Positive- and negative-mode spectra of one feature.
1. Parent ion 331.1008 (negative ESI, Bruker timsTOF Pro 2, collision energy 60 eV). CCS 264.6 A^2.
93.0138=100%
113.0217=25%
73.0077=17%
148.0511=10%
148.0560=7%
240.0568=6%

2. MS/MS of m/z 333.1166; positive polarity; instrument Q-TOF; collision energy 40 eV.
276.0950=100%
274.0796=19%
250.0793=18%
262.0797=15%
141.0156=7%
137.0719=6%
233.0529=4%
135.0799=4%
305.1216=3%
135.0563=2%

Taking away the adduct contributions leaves 332.1081 from 331.1008 as [M-H]-; 332.1093 from 333.1166 as [M+H]+.
formula	C16H14F2N4O2
fragments	from the [M-H]- precursor, 148.0511 C7H6N3O-; 113.0217 C6H3F2-; 93.0138 C6H2F-; 73.0077 C6H-
smiles	C1CN(c2ccc(NC(=O)c3cc(F)ccc3F)cn2)CC(=O)N1
name	2,5-difluoro-N-[6-(3-oxopiperazin-1-yl)pyridin-3-yl]benzamide
